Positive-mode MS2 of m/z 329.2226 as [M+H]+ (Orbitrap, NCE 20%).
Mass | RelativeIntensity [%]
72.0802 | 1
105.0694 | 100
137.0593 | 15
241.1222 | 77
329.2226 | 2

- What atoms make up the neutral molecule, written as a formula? C20H28N2O2
- Common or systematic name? N-[2-(dimethylamino)ethyl]-N-[3-methoxy-4-(2-phenylethoxy)benzyl]amine
- Give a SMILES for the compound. COc1cc(CNCCN(C)C)ccc1OCCc1ccccc1
